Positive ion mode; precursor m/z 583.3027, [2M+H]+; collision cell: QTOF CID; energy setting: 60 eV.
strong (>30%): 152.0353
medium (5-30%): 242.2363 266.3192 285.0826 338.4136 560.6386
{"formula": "C16H21NO4", "rdbe": "7", "smiles": "CC(C)Oc1ccc(C(=O)O)cc1NC(=O)C(C)C1CC1"}
